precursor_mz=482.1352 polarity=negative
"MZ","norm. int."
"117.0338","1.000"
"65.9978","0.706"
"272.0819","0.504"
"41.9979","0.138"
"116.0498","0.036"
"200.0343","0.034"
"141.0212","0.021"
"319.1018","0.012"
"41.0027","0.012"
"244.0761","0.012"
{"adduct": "[M-H]-", "formula": "C27H21N3O6", "diagnostic_ions": "41.9979 = cyanate", "rdbe": "19", "groups": "ester; amide; methoxy; benzene ring", "smiles": "COC(=O)c1ccc(C(=O)OC)c(NC(=O)c2c(-c3ccccc3)c(-c3ccccc3)n[nH]c2=O)c1", "instrument": "Orbitrap ID-X", "collision_energy": "NCE 60%"}
